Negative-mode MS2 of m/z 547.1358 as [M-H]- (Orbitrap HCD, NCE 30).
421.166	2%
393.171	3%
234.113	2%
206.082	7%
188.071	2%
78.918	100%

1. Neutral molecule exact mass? 548.1423
2. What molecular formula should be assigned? C28H29BrN4O3
3. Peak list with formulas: 393.171 C25H21N4O-, 78.918 Br-
4. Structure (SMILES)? CCOC(=O)C(Cc1ccc(Nc2nccc3ccncc23)cc1)NC1=C(Br)C(=O)C12CCCCC2
5. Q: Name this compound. Zaurategrast ethyl ester
